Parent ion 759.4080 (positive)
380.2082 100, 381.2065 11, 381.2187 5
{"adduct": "[2M+H]+", "neutral_mass": "379.2008", "formula": "C21H25N5O2", "instrument": "Bruker timsTOF Pro 2", "collision_energy": "stepped 20/40/60 eV", "ccs": "292.3"}
